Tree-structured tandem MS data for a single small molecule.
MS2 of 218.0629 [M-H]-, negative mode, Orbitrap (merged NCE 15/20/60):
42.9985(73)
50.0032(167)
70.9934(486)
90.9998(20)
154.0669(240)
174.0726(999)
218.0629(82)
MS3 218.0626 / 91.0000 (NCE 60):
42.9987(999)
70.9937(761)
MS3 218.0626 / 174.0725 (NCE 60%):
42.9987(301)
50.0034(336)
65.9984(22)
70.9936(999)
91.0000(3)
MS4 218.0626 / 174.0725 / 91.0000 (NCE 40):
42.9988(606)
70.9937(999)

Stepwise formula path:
C9H10F2NO3-, minus CO2 gives C8H10F2NO-
FORMULA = C9H11F2NO3
SMILES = CC(C)(C)c1nc(C(F)F)c(C(=O)O)o1
